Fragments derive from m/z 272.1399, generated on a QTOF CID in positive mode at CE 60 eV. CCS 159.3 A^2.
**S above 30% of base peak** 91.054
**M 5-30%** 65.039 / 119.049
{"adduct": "[M+H]+", "formula": "C15H17N3O2", "precursor_ion": "C15H18N3O2+", "smiles": "Cc1ccc(C(=O)N2CCCCC2c2ncon2)cc1"}
